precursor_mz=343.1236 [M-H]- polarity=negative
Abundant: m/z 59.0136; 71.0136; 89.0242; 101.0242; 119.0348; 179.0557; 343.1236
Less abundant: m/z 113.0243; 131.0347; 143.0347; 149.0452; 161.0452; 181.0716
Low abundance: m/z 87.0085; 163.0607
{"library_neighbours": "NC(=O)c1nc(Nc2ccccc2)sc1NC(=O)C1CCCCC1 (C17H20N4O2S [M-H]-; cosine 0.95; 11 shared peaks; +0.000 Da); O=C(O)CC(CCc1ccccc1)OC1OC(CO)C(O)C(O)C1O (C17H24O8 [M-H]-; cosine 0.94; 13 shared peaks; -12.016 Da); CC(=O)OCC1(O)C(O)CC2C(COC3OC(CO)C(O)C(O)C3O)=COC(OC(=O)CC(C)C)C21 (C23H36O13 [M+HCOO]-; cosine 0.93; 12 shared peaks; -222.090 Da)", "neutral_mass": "344.1319", "formula": "C12H24O11", "fragments": "179.0557 C6H11O6-, 101.0242 C4H5O3-, 89.0242 C3H5O3-, 71.0136 C3H3O2-, 59.0136 C2H3O2-", "class": "Fatty acyl glycosides", "smiles": "OC(CO)C(O)C(OC1OC(CO)C(O)C(O)C1O)C(O)CO", "instrument": "Orbitrap ID-X", "collision_energy": "20% (normalized)"}
